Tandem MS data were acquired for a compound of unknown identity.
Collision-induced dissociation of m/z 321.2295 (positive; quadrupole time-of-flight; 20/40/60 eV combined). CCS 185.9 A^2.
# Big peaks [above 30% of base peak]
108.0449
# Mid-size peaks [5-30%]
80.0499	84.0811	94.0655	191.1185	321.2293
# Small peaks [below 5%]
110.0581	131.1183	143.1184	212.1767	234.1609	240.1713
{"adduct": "[M+H]+", "formula": "C17H28N4O2", "smiles": "CC(C)NC(=O)CN(C)C1CCN(C(=O)c2cccn2C)CC1"}
